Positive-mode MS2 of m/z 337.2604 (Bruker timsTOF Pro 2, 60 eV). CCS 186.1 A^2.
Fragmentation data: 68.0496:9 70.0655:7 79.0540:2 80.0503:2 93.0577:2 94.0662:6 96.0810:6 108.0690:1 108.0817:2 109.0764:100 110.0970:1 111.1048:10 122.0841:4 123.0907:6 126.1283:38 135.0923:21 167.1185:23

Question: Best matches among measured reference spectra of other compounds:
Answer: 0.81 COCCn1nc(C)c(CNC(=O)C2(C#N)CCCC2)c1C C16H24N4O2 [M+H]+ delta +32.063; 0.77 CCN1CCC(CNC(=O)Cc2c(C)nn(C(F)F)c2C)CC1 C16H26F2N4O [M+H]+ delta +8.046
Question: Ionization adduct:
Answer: [M+H]+
Question: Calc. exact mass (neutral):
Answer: 336.2525
Question: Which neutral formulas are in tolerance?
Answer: C18H32N4O2 (+1.8 ppm), C17H36O6 (+5.8 ppm), C15H36N4O2S (-8.2 ppm), C16H31F3N4 (+9.0 ppm), C14H28N10 (+9.8 ppm); 13 CHNOPSFCl formulas within 10 ppm
Question: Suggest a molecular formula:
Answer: C18H32N4O2
Question: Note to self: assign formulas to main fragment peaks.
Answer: 167.1185 C9H15N2O+, 135.0923 C8H11N2+, 126.1283 C8H16N+, 111.1048 C7H13N+, 109.0764 C6H9N2+
Question: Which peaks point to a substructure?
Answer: 70.0655 = pyrrolinium (proline/pyrrolidine immonium)
Question: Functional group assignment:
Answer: amide; methoxy; tertiary amine; pyrrolidine; pyrazole
Question: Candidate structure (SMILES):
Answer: COCCn1nc(C)c(CNC(=O)C(C(C)C)N2CCCC2)c1C
